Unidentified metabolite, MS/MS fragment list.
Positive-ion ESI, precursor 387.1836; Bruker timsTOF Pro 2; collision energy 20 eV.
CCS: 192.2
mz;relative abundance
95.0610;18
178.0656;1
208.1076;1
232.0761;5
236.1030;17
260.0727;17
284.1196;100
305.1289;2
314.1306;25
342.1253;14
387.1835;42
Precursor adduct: [M+H]+. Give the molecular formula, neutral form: C20H23FN4O3. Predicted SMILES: CCN1C(=O)COC(C(=O)N2CCCc3c(F)cccc32)C1c1cnn(C)c1.
